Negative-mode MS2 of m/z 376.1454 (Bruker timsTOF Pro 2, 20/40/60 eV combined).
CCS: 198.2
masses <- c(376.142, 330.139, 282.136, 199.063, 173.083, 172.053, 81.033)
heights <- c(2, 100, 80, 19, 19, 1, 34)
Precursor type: [M+HCOO]-
Which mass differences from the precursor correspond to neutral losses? CH2O2 (formic acid from the adduct) to 330.139
Based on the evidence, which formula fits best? C16H21N5OS
Enter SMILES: CSC1(CNC(=O)Nc2cnn(Cc3ccccn3)c2)CCC1
